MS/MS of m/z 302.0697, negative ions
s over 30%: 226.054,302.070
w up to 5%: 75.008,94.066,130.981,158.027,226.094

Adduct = [M-H]-
Neutral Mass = 303.0777
Candidate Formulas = C12H18Cl2F3N (+0.5 ppm), C10H15Cl2N7 (+1.2 ppm), C12H17NO6S (-2.2 ppm); 22 CHNOPSFCl formulas within 5 ppm
Formula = C12H17NO6S
Rdbe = 5
Groups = carboxylic acid, methoxy, sulfonamide, piperidine, furan
Smiles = COCC1(C(=O)O)CCN(S(=O)(=O)c2ccoc2)CC1
Instrument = Orbitrap ID-X
Collision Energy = NCE 20
